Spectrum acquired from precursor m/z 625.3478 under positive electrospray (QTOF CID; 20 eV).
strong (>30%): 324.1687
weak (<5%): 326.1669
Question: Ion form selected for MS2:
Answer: [2M+Na]+
Question: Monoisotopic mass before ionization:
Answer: 301.1790
Question: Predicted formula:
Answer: C17H23N3O2
Question: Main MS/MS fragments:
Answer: 324.1687 C17H23N3NaO2+
